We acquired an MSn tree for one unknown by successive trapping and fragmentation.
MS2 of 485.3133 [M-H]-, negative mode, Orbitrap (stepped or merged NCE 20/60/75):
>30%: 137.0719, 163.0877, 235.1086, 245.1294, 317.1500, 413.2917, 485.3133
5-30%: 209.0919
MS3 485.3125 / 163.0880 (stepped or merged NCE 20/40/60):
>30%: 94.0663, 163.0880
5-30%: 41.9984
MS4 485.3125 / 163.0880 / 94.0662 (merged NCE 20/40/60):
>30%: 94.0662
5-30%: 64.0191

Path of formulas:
C27H41N4O4-, minus C18H30N2O3 gives C9H11N2O-, minus C3H3NO gives C6H8N-
{"formula": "C27H42N4O4", "smiles": "CCOC(=O)c1c(C)[nH]c(C(=O)N2CCC(CC(=O)N3CCN(C4CCCCC4)CC3)CC2)c1C"}
